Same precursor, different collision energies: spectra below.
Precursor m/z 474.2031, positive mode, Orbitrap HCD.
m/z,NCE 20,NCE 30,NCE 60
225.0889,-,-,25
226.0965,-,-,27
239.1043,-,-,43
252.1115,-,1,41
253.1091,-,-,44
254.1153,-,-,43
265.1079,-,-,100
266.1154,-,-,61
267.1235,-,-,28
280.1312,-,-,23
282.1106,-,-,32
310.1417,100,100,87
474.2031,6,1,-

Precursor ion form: [M+H]+. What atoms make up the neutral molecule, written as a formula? C20H27N9O3S. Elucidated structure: C1CN(Cc2cn3cc(-c4cnc(N)nc4)nc(N4CCOCC4)c3n2)CCN1S(C)(=O)=O.
